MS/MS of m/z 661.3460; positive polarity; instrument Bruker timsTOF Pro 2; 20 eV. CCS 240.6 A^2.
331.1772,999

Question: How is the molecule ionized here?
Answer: [2M+H]+
Question: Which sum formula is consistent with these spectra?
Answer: C17H22N4O3
